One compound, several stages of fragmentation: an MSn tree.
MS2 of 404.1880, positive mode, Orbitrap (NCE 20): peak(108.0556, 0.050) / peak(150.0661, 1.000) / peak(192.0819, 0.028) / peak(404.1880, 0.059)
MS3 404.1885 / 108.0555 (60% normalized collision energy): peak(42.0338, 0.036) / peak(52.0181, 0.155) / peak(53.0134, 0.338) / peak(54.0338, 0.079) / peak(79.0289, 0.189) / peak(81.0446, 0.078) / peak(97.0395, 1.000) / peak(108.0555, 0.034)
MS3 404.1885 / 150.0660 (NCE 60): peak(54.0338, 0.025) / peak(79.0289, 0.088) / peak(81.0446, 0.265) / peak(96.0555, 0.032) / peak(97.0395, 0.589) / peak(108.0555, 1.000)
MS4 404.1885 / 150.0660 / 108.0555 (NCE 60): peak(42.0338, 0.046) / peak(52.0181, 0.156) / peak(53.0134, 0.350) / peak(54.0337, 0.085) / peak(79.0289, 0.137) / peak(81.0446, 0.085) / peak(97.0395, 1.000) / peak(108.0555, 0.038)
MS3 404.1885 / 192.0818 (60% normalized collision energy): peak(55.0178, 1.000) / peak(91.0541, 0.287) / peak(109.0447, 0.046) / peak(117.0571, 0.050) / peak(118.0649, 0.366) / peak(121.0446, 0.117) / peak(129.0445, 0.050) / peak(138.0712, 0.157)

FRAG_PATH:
C23H23FN5O+, minus C18H17FN2O gives C5H6N3+
C23H23FN5O+, minus C16H15FN2 gives C7H8N3O+, minus C2H2O gives C5H6N3+
C23H23FN5O+, minus C12H12N4 gives C11H11FNO+
{"adduct": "[M+H]+", "formula": "C23H22FN5O", "smiles": "O=C(CCNc1ncccn1)NCC(c1ccc(F)cc1)c1c[nH]c2ccccc12"}
